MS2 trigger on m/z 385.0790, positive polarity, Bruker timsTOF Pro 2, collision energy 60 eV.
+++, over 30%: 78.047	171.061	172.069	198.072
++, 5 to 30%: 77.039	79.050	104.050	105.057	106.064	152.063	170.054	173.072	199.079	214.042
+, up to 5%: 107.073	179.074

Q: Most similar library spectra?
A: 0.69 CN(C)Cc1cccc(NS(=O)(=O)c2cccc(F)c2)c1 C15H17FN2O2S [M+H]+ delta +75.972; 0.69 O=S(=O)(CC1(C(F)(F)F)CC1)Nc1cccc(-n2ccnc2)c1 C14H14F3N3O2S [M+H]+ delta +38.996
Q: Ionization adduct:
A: [M+H]+
Q: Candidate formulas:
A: C16H10F2N8S (0.0 ppm), C17H18ClFN2O3S (+1.7 ppm), C16H16O11 (+6.4 ppm); 202 CHNOPSFCl formulas within 10 ppm
Q: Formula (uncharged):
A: C17H18ClFN2O3S
Q: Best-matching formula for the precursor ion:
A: C17H19ClFN2O3S+
Q: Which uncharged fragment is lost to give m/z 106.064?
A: C10H11ClFNO3S
Q: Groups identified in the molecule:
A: amide, aniline nitrogen, sulfonamide, benzene ring, aryl fluoride, aryl chloride
Q: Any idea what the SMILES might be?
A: CCN(Cc1cccc(NS(=O)(=O)c2cccc(Cl)c2F)c1)C(C)=O
